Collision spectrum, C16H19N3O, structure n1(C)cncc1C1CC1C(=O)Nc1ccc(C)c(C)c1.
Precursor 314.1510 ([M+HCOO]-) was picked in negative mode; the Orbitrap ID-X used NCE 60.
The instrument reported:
"m/z","abundance"
"44.9977","100"
"120.0814","28"
"119.0610","7"
"81.0453","7"
"147.0558","7"
"106.0531","3"
"105.0453","3"
"121.0767","3"
"80.0374","2"
